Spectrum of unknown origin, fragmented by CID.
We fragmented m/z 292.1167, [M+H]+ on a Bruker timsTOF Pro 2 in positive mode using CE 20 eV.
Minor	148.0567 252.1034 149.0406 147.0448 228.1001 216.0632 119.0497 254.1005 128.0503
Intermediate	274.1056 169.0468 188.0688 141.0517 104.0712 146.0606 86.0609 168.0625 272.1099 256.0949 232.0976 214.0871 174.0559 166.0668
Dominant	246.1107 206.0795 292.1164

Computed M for [M+H]+: 292.1167 - 1.0073 = 291.1094
The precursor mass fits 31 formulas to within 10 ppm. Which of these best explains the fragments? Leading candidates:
C13H16F3NO3 +4.1 ppm, 82%
C11H13N7O3 +4.9 ppm, 76%
C11H21N3O2S2 +6.5 ppm, 79%
C12H18FNO6 -8.2 ppm, 58%
C8H14F5N5O -8.3 ppm, 63%
For C13H16F3NO3, m/z 272.1099 corresponds to C13H16F2NO3+; C11H21N3O2S2 offers no such fragment.
The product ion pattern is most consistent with C13H16F3NO3 (mass error +4.1 ppm, RDBE 5).
Diagnostic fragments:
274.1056 C13H15F3NO2+, loss of water (H2O)
246.1107 C12H15F3NO+, loss of CH2O2
206.0795 C9H11F3NO+, loss of C4H6O2
188.0688 C9H9F3N+, loss of C4H8O3
104.0712 C4H10NO2+, loss of C9H7F3O
For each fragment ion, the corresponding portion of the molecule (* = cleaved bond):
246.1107 *C(NC(=O)C(*)(C)C)c1ccccc1C(F)(F)F
206.0795 *NC(CO)c1ccccc1C(F)(F)F
188.0688 *CC(N*)c1ccccc1C(F)(F)F
104.0712 *NC(=O)C(C)(C)O
The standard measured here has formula C13H16F3NO3 and structure CC(C)(O)C(=O)NC(CO)c1ccccc1C(F)(F)F.
